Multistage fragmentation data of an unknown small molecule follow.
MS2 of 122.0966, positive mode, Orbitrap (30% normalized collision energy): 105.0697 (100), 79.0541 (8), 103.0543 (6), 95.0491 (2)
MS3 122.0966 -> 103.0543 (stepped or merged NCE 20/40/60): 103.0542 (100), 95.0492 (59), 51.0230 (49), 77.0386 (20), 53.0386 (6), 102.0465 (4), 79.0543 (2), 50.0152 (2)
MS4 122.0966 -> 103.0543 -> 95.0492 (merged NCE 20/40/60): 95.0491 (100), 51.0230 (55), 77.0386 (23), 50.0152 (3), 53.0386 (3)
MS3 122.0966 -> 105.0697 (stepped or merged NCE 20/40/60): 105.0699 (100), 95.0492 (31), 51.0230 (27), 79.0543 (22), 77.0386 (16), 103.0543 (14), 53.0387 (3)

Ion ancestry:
C8H12N+ -(H5N)-> C8H7+
C8H12N+ -(H3N)-> C8H9+
- Ionized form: [M+H]+
- What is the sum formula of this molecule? C8H11N
- Which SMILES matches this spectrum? NCCc1ccccc1
- Which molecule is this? Phenethylamine
- Where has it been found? Senegalia berlandieri, Homo sapiens and others
